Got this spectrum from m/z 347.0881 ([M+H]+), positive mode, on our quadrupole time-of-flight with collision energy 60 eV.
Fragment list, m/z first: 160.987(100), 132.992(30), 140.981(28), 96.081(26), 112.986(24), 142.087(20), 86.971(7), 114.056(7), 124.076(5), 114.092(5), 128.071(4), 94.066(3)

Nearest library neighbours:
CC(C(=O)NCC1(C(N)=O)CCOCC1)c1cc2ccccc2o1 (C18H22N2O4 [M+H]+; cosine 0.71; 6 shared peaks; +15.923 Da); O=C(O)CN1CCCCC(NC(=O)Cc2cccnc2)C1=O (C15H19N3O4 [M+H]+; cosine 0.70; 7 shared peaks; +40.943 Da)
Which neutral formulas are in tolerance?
C8H20FN6O2PS2 (-0.7 ppm), C14H16F2N2O4S (+2.7 ppm), C11H24Cl2N4S2 (-3.2 ppm); 113 CHNOPSFCl formulas within 10 ppm
Molecular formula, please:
C14H16F2N2O4S
Anyone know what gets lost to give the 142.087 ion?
C7H5F2NO2S
Which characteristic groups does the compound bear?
carboxylic acid, amide, lactam, thiophene
Structure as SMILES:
O=C(O)CN1CCCCC(NC(=O)c2cscc2C(F)F)C1=O
What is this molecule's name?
2-{3-[4-(difluoromethyl)thiophene-3-amido]-2-oxoazepan-1-yl}acetic acid
